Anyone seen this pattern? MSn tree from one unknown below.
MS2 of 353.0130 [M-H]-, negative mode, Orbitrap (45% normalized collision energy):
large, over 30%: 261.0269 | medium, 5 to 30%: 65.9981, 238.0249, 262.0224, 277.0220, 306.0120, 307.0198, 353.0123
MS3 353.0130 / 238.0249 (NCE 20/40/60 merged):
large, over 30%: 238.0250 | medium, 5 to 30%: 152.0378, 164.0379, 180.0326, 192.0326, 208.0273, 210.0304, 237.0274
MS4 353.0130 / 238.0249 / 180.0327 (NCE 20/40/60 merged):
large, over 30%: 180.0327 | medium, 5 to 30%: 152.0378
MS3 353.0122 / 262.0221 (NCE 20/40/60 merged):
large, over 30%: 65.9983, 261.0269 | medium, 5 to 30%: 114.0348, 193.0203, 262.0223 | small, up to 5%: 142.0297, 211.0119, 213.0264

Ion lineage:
C13H4F3N4O5-, minus CF3NO2 gives C12H4N3O3-
C13H4F3N4O5-, minus CHNO4 gives C12H3F3N3O-
{"formula": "C13H5F3N4O5", "name": "SynuClean-D", "smiles": "N#Cc1c(C(F)(F)F)c([N+](=O)[O-])c(-c2cccc([N+](=O)[O-])c2)[nH]c1=O"}
